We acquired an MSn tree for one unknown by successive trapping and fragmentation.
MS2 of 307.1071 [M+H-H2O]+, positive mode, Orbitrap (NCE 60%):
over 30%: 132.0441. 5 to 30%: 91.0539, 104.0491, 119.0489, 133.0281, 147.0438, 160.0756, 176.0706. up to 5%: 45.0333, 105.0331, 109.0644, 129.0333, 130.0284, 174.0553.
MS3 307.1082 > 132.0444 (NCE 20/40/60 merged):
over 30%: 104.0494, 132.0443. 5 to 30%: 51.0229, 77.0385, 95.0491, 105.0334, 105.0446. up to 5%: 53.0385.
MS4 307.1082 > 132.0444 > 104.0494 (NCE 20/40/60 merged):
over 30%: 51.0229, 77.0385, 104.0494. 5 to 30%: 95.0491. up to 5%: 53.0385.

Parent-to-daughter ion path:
C18H15N2O3+ -(C10H9NO2)-> C8H6NO+ -(CO)-> C7H6N+
What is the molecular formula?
C18H16N2O4
In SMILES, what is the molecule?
O=C1c2ccccc2C(O)N1CCN1C(=O)c2ccccc2C1O
